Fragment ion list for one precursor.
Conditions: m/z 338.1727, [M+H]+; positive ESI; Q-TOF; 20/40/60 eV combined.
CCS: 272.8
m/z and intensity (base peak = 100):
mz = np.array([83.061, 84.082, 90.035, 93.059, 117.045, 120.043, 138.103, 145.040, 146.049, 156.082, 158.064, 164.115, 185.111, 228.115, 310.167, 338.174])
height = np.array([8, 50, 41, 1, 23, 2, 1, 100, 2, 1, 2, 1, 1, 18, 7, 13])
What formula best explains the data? C17H19N7O. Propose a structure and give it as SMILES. n1(C2CCCN(C(=O)c3ccccc3-n3cnnn3)C2)ccnc1C.
